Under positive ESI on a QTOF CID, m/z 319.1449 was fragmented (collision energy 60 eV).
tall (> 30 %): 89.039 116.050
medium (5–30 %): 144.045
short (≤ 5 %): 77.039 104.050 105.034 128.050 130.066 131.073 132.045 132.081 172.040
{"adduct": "[M+H]+", "formula": "C20H18N2O2", "smiles": "c12ccccc1N(C(=O)c1coc(-c3ccccc3)n1)C(C)CC2", "name": "2-methyl-1-(2-phenyl-1,3-oxazole-4-carbonyl)-1,2,3,4-tetrahydroquinoline"}
